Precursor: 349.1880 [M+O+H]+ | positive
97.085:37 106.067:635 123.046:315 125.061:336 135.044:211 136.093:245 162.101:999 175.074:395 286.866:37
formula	C17H24N4O3
fragments	175.074 C11H11O2+; 162.101 C9H12N3+; 135.044 C8H7O2+; 125.061 C7H9O2+; 123.046 C7H7O2+
smiles	CCc1cc(C)c(C(=O)NCC2CC(c3nncn3C)CC2O)o1
instrument	Bruker timsTOF Pro 2
collision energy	40 eV
ccs	182.5
